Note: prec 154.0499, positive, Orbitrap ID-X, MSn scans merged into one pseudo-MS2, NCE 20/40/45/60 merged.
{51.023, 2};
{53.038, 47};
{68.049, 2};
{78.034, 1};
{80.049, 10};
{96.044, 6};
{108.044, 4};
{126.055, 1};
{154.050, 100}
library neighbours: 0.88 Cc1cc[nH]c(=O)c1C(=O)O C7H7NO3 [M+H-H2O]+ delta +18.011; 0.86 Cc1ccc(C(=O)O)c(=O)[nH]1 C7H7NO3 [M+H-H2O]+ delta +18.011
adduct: [M+H]+
candidate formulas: C7H7NO3 (+0.2 ppm), C5H9F2NS (+1.6 ppm)
formula: C7H7NO3
rdbe: 5
smiles: n1c(C(=O)O)coc1C1CC1
